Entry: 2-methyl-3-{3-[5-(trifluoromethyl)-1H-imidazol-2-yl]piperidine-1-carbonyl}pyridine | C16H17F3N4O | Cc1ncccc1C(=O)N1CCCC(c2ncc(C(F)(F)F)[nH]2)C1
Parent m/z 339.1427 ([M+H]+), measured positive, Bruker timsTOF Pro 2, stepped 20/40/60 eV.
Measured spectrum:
65.039|60
92.050|899
120.045|782
319.137|32
339.143|999
CCS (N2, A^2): 168.7
